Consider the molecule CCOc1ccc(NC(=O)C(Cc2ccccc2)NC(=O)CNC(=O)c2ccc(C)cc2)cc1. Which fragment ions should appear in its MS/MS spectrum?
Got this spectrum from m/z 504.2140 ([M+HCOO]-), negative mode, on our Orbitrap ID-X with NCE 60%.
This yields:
41.9980 = 12 (CNO-)
99.0191 = 6 (C3H3N2O2-)
107.0368 = 27 (C6H5NO-)
130.0652 = 5 (C9H8N-)
134.0237 = 70 (C7H4NO2-)
134.0601 = 9 (C8H8NO-)
162.0423 = 6
173.0708 = 6 (C10H9N2O-)
174.0548 = 14 (C10H8NO2-)
191.0812 = 38 (C10H11N2O2-)
237.0778 = 100
254.1044 = 6
